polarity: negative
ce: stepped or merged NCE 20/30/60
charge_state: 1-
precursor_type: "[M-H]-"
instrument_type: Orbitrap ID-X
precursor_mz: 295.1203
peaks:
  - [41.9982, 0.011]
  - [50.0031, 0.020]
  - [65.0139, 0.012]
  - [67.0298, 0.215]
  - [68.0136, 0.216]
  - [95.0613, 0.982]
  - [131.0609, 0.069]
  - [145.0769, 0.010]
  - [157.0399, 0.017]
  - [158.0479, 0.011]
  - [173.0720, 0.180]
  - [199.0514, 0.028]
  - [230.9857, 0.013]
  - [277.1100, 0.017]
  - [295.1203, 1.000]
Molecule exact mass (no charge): 296.1273
Which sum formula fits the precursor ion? C16H15N4O2-
Main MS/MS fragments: 173.0720 C10H9N2O-; 131.0609 C8H7N2-; 95.0613 C5H7N2-; 68.0136 C3H2NO-; 67.0298 C3H3N2-
Can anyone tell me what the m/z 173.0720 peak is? C10H9N2O-
To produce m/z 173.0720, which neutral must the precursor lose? C6H6N2O
What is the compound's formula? C16H16N4O2
Unsaturation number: 11
Identify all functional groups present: amide, benzene ring, pyrazole
Write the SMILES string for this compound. CCn1cc(C(=O)Nc2cc(-c3ncco3)ccc2C)cn1
